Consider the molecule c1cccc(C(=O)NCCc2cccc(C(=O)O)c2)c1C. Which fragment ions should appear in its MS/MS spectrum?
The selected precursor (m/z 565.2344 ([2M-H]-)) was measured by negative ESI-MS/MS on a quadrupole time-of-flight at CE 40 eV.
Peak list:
91.056, 3; 134.062, 5; 238.124, 30; 282.114, 100
